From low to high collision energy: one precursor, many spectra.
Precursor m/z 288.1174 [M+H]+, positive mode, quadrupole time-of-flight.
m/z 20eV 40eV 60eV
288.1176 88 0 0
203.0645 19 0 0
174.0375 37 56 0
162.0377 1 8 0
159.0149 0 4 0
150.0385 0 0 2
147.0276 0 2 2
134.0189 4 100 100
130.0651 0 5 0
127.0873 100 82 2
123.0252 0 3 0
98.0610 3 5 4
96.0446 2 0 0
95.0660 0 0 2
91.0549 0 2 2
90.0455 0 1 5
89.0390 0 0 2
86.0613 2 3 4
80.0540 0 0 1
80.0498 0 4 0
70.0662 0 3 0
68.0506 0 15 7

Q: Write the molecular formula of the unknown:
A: C15H17N3OS
Q: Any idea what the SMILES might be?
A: CNC(=O)C1CN(Cc2nc(-c3ccccc3)cs2)C1
Q: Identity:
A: N-methyl-1-[(4-phenyl-1,3-thiazol-2-yl)methyl]azetidine-3-carboxamide
